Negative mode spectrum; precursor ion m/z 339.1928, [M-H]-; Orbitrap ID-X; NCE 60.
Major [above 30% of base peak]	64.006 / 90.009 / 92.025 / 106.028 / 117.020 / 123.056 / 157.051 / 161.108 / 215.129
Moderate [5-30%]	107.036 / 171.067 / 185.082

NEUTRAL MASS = 340.2012
PRECURSOR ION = C18H23N6O-
FRAGMENTS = 215.129 C12H15N4-, 117.020 C5HN4-, 106.028 C4H2N4-
FORMULA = C18H24N6O
RDBE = 10
GROUPS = amide, nitrile, pyrazole, pyrimidine
SMILES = CCCC(CCC)C(=O)Nc1c(C#N)cnn1-c1nc(C)cc(C)n1
